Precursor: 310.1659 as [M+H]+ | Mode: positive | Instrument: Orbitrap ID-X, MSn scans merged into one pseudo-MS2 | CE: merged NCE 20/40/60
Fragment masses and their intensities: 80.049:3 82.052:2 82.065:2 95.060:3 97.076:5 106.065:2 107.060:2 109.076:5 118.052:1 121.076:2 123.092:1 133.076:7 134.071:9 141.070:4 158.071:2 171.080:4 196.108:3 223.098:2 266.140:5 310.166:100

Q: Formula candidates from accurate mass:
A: C17H27NS2 (+0.4 ppm), C13H24FNO6 (-0.5 ppm), C17H19N5O (-1.1 ppm), C16H23NO5 (+3.2 ppm), C14H25F2NO2S (+3.9 ppm); 11 CHNOPSFCl formulas within 5 ppm
Q: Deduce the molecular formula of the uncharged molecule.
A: C17H19N5O
Q: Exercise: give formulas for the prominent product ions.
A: 266.140 C15H16N5+
Q: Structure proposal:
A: Cc1ccc(-c2nc3nc(C)cc(N4CCOCC4)n3n2)cc1
Q: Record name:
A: 4-[5-methyl-2-(4-methylphenyl)-[1,2,4]triazolo[1,5-a]pyrimidin-7-yl]morpholine
